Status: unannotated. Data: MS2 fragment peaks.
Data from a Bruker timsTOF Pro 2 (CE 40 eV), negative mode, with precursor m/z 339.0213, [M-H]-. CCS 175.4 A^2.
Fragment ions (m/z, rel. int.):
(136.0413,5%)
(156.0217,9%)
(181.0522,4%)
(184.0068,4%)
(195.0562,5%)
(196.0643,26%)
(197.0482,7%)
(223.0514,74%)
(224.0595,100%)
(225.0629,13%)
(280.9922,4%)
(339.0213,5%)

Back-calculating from [M-H]-, 339.0213 + 1.0073 yields a neutral mass of 340.0286 Da.
With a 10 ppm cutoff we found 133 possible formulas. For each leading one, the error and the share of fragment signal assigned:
C14H13ClN2O4S +0.4 ppm, 100%
C13H13N2O5PS +0.9 ppm, 100%
C11H15F2N2O2PS2 +1.5 ppm, 100%
C8H16F3N2O3PS2 -1.9 ppm, 97%
C10H14FN2O6PS -2.5 ppm, 100%
The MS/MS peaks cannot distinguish C14H13ClN2O4S from C13H13N2O5PS. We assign C14H13ClN2O4S (+0.4 ppm error, RDBE 9).
Which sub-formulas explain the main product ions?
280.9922 C12H8ClNO3S-, loss of C2H4NO
184.0068 C7H6NO3S-, loss of C7H6ClNO
156.0217 C7H7ClNO-, loss of C7H5NO3S
Interpreted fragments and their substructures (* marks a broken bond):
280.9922 *Oc1ccc(Cl)c(NS(=O)(=O)c2ccc(*)cc2)c1
184.0068 *S(=O)(=O)c1ccc(C(N)=O)cc1
156.0217 *Nc1cc(OC)ccc1Cl
The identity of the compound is COc1ccc(Cl)c(NS(=O)(=O)c2ccc(C(N)=O)cc2)c1, formula C14H13ClN2O4S.
